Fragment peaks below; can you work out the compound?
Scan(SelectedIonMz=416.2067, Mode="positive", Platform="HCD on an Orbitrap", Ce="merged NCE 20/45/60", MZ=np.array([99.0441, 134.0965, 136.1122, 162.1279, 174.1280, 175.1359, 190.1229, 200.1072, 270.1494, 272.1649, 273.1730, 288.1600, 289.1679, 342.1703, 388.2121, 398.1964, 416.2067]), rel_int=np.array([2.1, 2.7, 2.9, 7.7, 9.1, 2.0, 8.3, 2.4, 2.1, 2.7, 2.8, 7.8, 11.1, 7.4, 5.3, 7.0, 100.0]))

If [M+H]+ is correct, the neutral compound is 416.2067 - 1.0073 = 415.1994 Da.
There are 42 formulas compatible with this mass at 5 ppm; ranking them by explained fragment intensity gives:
C23H29NO6 -0.2 ppm, 100%
C16H29N7O4S -1.8 ppm, 100%
C21H31F2NO3S +0.4 ppm, 97%
C17H30N5O5P +2.3 ppm, 97%
Tie-break: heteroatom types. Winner C23H29NO6 (-0.2 ppm, RDBE 10); runner-up C16H29N7O4S needs more element kinds.
Annotated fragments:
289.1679 C17H23NO3+, loss of C6H7O3
288.1600 C17H22NO3+, loss of C6H8O3
190.1229 C12H16NO+, loss of C11H14O5
174.1280 C12H16N+, loss of C11H14O6
162.1279 C11H16N+, loss of C12H14O6
Parts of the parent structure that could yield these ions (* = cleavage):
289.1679 *C(=O)C(C)=C1CCCCN2C(C3CC(C)C(=O)O3)CCC12*
288.1600 *C(=O)C(C)=C1CCCCN2C(C3CC(C)C(=O)O3)CCC12*
On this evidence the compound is Protostemotinine (C23H29NO6), SMILES COC1=C(C)C(=O)OC12C(=O)C(C)=C1CCCCN3C(C4CC(C)C(=O)O4)CCC132.
Structural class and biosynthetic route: Alkaloids; Ornithine alkaloids
